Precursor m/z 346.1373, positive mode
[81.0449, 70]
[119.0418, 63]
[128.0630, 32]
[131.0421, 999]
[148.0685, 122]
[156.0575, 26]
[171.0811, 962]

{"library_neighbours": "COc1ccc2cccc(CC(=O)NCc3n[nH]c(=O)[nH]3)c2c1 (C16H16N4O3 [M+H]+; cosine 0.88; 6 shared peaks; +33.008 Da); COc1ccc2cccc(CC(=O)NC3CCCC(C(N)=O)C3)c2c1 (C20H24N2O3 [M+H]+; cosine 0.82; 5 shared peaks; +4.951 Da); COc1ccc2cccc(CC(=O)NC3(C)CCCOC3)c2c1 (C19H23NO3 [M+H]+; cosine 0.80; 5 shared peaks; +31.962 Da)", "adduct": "[M+H]+", "candidate_formulas": "C11H24ClN3O7 (-0.7 ppm), C10H19ClF3N7O (+2.5 ppm), C18H17F2N3O2 (+3.3 ppm), C20H24ClNS (-5.1 ppm), C12H27NO6S2 (+5.9 ppm); 67 CHNOPSFCl formulas within 10 ppm", "formula": "C18H17F2N3O2", "smiles": "COc1ccc2cccc(CC(=O)NCc3nccn3C(F)F)c2c1", "instrument": "Bruker timsTOF Pro 2", "collision_energy": "40 eV", "ccs": "172.0"}
